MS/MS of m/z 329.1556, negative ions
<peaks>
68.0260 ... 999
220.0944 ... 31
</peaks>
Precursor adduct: [M-H]-. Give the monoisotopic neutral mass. 330.1627. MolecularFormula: C16H22N6S. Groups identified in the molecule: thiophene, pyrimidine. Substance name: 2-methyl-5-(2-methylpropyl)-N-[1-(1H-1,2,4-triazol-1-yl)propan-2-yl]thieno[2,3-d]pyrimidin-4-amine. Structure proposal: Cc1nc(NC(C)Cn2cncn2)c2c(CC(C)C)csc2n1. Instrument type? Bruker timsTOF Pro 2. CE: 40 eV. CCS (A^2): 178.5.
